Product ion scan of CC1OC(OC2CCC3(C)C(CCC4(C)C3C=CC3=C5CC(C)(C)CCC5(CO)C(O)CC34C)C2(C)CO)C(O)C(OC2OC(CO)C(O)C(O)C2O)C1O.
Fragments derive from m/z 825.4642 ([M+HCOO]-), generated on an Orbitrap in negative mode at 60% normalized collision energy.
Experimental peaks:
113.0245 (152, C5H5O3-), 101.0244 (482, C4H5O3-), 89.0243 (153, C3H5O3-), 85.0294 (562, C4H5O2-), 83.0137 (119, C4H3O2-), 73.0293 (209, C3H5O2-), 71.0137 (602, C3H3O2-), 59.0136 (999, C2H3O2-)
